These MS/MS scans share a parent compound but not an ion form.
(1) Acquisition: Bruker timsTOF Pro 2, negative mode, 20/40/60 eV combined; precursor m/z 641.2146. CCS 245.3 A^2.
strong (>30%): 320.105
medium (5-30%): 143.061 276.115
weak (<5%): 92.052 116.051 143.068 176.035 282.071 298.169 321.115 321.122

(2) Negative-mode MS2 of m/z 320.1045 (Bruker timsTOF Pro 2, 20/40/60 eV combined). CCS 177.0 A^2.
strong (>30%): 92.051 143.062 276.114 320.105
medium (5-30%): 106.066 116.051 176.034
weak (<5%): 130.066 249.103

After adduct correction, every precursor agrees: 321.1109 from 641.2146 as [2M-H]-; 321.1118 from 320.1045 as [M-H]-.
Which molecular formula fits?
C18H15N3O3
Main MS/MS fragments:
from the [2M-H]- precursor, 320.105 C18H14N3O3-; 276.115 C17H14N3O-; 143.061 C9H7N2-
Structure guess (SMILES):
c1cc(C)c(NC(=O)c2cnn(-c3ccccc3)c2)cc1C(=O)O
